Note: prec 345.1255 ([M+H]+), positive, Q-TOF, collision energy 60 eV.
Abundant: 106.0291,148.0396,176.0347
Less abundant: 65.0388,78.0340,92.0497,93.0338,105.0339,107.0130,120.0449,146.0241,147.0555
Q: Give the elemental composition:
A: C18H17FN2O4
Q: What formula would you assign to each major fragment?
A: 176.0347 C9H6NO3+; 148.0396 C8H6NO2+; 120.0449 C7H6NO+; 106.0291 C6H4NO+; 105.0339 C7H5O+; 93.0338 C6H5O+; 92.0497 C6H6N+; 78.0340 C5H4N+
Q: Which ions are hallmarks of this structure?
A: 105.0339 = benzoyl
Q: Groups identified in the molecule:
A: amide; lactam; benzene ring; aryl fluoride
Q: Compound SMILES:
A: CC(COc1cccc(F)c1)NC(=O)c1cccc2c1OCC(=O)N2
